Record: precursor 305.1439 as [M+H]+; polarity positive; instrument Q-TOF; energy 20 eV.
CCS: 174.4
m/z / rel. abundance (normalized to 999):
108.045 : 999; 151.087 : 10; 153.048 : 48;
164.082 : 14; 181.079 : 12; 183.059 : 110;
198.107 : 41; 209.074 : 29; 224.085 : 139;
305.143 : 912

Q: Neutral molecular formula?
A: C15H20N4OS
Q: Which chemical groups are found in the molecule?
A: amide; thioether; pyrazole
Q: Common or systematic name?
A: 3-(1-ethyl-1H-pyrazol-4-yl)-4-(4-methyl-1H-pyrrole-3-carbonyl)thiomorpholine
Q: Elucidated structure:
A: CCn1cc(C2CSCCN2C(=O)c2c[nH]cc2C)cn1
